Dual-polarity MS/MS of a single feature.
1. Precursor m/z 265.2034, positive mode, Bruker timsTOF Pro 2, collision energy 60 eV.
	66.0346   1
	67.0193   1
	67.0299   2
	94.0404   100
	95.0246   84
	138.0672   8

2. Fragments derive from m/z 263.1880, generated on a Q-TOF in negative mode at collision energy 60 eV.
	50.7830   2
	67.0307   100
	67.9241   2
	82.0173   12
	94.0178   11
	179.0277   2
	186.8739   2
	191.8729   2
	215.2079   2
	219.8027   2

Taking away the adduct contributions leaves 264.1961 from 265.2034 as [M+H]+, 264.1953 from 263.1880 as [M-H]-.
Identify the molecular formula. C14H24N4O. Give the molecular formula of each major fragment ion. from the [M+H]+ precursor, 138.0672 C6H8N3O+; 95.0246 C4H3N2O+; 94.0404 C4H4N3+. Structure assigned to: N-{2-[(1-cyclobutylbutyl)amino]ethyl}-1H-pyrazole-5-carboxamide. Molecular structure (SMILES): CCCC(NCCNC(=O)c1ccn[nH]1)C1CCC1.
